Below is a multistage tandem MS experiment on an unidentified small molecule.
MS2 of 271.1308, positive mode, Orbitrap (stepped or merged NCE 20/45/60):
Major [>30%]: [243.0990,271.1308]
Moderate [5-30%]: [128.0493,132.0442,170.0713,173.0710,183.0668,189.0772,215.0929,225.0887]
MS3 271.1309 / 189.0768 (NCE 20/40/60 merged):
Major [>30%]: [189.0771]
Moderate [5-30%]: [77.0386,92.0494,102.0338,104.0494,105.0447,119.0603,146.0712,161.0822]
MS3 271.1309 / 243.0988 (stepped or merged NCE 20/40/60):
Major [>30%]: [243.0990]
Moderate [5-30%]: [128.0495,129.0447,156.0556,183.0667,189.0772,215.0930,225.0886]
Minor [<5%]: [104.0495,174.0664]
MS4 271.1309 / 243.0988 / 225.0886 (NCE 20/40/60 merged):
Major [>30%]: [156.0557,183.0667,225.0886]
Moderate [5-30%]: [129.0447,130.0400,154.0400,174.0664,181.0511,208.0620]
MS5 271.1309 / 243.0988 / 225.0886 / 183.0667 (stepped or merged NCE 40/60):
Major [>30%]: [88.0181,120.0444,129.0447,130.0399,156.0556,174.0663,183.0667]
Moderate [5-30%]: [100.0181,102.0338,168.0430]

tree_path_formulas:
C13H15N6O+, minus C4H6N2 gives C9H9N4O+
C13H15N6O+, minus C2H4 gives C11H11N6O+, minus H2O gives C11H9N6+, minus CH2N2 gives C10H7N4+
{"adduct": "[M+H]+", "formula": "C13H14N6O", "class": "Pyridines and derivatives / Pyrazolylpyridines", "name": "voxtalisib", "smiles": "CCn1c(=O)c(-c2ccn[nH]2)cc2c(C)nc(N)nc21"}
